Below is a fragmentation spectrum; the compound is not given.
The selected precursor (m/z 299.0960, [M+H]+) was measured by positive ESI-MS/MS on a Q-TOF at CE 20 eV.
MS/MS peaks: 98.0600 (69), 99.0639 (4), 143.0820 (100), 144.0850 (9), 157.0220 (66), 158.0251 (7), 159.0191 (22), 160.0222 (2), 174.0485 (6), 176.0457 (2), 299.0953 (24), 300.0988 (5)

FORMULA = C14H16ClFN2O2
SMILES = CC(NC(=O)C1CCCC(=O)N1)c1cccc(Cl)c1F
